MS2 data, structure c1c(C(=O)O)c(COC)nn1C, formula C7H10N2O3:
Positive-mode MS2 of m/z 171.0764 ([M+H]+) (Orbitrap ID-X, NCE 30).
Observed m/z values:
45.033   13
95.060   100
109.039   2
127.050   2
139.050   10
171.076   21
